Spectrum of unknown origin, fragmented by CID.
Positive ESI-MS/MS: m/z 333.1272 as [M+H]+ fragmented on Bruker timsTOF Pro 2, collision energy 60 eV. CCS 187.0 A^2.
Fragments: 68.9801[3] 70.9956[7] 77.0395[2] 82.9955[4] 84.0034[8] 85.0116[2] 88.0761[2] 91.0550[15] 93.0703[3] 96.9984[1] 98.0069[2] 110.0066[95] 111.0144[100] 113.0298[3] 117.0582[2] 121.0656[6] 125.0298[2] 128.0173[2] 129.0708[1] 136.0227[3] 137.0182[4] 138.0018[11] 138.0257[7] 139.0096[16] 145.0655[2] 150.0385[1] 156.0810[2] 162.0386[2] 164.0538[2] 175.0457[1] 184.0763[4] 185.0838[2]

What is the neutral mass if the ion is [M+H]+? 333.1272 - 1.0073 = 332.1199 Da.
Formula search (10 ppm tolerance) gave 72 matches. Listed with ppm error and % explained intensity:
C10H20N8OS2 -0.7 ppm, 97%
C17H20N2O3S +1.4 ppm, 99%
C14H21FN2O4S -2.1 ppm, 97%
C12H21ClN6OS +4.0 ppm, 97%
C11H21N6O2PS +4.5 ppm, 99%
Result: C17H20N2O3S (+1.4 ppm, RDBE 9). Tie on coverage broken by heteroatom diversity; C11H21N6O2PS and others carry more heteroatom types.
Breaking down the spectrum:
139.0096 C6H5NOS+, loss of C11H16NO2
138.0257 C6H6N2S+, loss of C11H15O3
138.0018 C6H4NOS+, loss of C11H17NO2
137.0182 C6H5N2S+, loss of C11H16O3
121.0656 C8H9O+, loss of C9H12N2O2S
111.0144 C5H5NS+, loss of C12H16NO3
110.0066 C5H4NS+, loss of C12H17NO3
91.0550 C7H7+, loss of C10H14N2O3S
82.9955 C4H3S+, loss of C13H18N2O3
Substructures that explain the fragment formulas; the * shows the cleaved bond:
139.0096 *Cc1nc(CC(*)=O)cs1
138.0018 *Cc1nc(CC(*)=O)cs1
121.0656 *COc1ccc(C)cc1
111.0144 *Cc1csc(C*)n1
Match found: C17H20N2O3S / Cc1ccc(OCc2nc(CC(=O)NC3CC(O)C3)cs2)cc1
